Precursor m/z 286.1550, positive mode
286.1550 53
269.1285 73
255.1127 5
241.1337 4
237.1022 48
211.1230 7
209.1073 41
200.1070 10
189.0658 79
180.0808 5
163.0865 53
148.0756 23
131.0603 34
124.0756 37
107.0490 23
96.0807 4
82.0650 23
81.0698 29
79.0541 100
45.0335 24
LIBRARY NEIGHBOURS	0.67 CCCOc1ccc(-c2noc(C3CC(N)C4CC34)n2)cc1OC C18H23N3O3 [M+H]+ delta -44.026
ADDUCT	[M+H]+
NEUTRAL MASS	285.1477
FORMULA	C16H19N3O2
PRECURSOR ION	C16H20N3O2+
NEUTRAL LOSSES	H3N (ammonia) to 269.1285
SMILES	COCc1ccc(-c2noc(C3CC(N)C4CC34)n2)cc1
INSTRUMENT	Orbitrap ID-X
COLLISION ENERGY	NCE 20%
